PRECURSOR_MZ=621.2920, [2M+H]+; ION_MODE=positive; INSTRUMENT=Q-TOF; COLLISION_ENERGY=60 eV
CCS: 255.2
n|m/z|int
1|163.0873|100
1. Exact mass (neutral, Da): 310.1430
2. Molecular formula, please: C17H18N4O2
3. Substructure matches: amide, lactam, benzene ring, pyrazole
4. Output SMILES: O=C1NCc2ccc(NC(=O)c3n[nH]c4c3CCCCC4)cc21
5. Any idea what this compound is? N-(3-oxo-2,3-dihydro-1H-isoindol-5-yl)-1H,4H,5H,6H,7H,8H-cyclohepta[c]pyrazole-3-carboxamide
